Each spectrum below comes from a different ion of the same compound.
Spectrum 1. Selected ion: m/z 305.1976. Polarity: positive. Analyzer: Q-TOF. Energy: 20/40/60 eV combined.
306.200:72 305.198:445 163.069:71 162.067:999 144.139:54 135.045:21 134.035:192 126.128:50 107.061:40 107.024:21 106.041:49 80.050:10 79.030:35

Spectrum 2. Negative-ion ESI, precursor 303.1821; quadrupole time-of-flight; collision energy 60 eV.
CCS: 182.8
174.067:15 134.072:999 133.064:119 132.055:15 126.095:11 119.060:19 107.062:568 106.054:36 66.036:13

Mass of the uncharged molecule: 304.1903 from 305.1976 as [M+H]+; 304.1894 from 303.1821 as [M-H]-.
Formula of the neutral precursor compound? C16H24N4O2. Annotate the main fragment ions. from the [M-H]- precursor, 134.072 C7H8N3-; 107.062 C6H7N2-; 106.054 C6H6N2-. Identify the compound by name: N-(2-cyclopropylpyrimidin-5-yl)-2,2,6,6-tetramethylmorpholine-4-carboxamide. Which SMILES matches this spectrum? CC1(C)CN(C(=O)Nc2cnc(C3CC3)nc2)CC(C)(C)O1.
